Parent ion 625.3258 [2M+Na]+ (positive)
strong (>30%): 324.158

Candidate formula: C18H23NO3
Give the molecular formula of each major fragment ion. 324.158 C18H23NNaO3+
MS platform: Bruker timsTOF Pro 2
Energy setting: 40 eV
CCS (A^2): 260.4
